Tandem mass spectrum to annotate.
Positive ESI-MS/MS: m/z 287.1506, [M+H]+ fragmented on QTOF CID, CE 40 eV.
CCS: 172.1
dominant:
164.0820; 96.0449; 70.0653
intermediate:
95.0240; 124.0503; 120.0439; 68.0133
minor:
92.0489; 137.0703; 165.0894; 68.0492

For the [M+H]+ case the neutral comes to 287.1506 - 1.0073 = 286.1433 Da.
formula_candidates=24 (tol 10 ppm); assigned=C15H18N4O2; error=+1.2 ppm; rdbe=9
Which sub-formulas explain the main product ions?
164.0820 C8H10N3O+, loss of C7H9NO
124.0503 C5H6N3O+, loss of C10H13NO
96.0449 C5H6NO+, loss of C10H13N3O
95.0240 C4H3N2O+, loss of C11H16N2O
70.0653 C4H8N+, loss of C11H11N3O2; pyrrolinium (proline/pyrrolidine immonium)
Product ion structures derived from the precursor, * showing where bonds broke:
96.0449 *Oc1ccncc1
95.0240 *Oc1cc(*)ncn1
70.0653 *C1CCN(*)C1
Hence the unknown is CCOc1cc(N2CCC(Oc3ccncc3)C2)ncn1, corresponding to C15H18N4O2.
